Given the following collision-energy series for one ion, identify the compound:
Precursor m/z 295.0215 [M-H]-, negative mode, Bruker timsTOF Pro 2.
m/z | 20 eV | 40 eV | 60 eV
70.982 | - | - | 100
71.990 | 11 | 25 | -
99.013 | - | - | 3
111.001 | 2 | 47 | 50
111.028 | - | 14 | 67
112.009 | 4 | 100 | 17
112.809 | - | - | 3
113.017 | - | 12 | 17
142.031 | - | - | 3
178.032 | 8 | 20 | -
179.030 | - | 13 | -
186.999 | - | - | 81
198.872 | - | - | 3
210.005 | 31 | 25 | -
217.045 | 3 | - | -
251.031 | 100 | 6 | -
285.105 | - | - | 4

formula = C12H12N2O3S2
smiles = c1(CNC(=O)c2ccc(CC)s2)nc(C(=O)O)cs1
